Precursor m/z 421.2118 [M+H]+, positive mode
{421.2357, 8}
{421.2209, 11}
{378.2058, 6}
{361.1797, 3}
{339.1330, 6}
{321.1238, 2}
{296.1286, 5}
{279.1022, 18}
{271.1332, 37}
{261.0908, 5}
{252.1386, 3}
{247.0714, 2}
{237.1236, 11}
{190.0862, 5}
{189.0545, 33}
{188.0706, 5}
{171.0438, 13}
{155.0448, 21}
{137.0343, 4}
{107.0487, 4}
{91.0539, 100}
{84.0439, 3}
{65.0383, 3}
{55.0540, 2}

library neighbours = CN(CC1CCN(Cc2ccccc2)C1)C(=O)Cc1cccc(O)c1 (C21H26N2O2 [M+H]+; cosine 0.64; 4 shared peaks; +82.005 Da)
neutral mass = 420.2049
formula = C25H28N2O4
precursor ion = C25H29N2O4+
fragments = 271.1332 C17H19O3+, 189.0545 C11H9O3+, 91.0539 C7H7+
rdbe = 13
groups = ester, urea, benzene ring
name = 2-methylcyclopentyl 4-[2-(benzyloxy)phenyl]-6-methyl-2-oxo-1,2,3,4-tetrahydropyrimidine-5-carboxylate
smiles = C1(OC(=O)C2=C(C)NC(=O)NC2c2ccccc2OCc2ccccc2)CCCC1C
instrument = Orbitrap ID-X
collision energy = merged NCE 15/20/60
